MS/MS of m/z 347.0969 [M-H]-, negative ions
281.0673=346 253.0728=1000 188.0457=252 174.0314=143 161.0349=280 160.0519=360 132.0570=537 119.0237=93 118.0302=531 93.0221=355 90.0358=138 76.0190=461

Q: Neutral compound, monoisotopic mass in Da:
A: 348.1034
Q: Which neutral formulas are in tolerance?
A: C16H14F2N4O3 (+2.2 ppm), C19H13FN4O2 (+5.5 ppm), C19H21FOS2 (+6.9 ppm), C16H17ClF4N2 (+7.3 ppm), C12H10F2N10O (+10.0 ppm); 97 CHNOPSFCl formulas within 10 ppm
Q: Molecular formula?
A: C16H14F2N4O3
Q: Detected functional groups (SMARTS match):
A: amide; pyridine; furan; pyrazole
Q: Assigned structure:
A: Cn1nc(-c2ccco2)cc1NC(=O)c1ccc(OCC(F)F)nc1
Q: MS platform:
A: Bruker timsTOF Pro 2
Q: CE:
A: 60 eV
Q: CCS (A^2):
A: 185.7
